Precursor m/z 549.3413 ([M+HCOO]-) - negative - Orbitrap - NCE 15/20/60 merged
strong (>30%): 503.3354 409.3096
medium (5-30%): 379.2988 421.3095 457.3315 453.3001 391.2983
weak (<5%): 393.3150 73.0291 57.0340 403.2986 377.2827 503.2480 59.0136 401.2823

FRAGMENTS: 503.3354 C30H47O6-, 457.3315 C29H45O4-, 421.3095 C29H41O2-, 409.3096 C28H41O2-, 379.2988 C27H39O-
NEUTRAL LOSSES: CH2O2 (formic acid from the adduct) to 503.3354
FORMULA: C30H48O6
RDBE: 7
NP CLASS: Terpenoids / Triterpenoids
GROUPS: carboxylic acid; alcohol
SMILES: C12(C(=O)O)CCC(C)(C)C(O)C1C1=CCC3C4(C)CC(O)C(O)C(C)(CO)C4CCC3(C)C1(C)CC2
NAME: arjungenin
